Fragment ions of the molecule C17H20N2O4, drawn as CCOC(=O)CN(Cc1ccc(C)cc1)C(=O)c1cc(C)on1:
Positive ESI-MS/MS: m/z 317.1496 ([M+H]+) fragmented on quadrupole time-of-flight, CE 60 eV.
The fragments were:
77.0387/22 (C6H5+)
79.0544/19 (C6H7+)
103.0546/17 (C8H7+)
105.0700/100 (C8H9+)
Collision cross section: 178.8
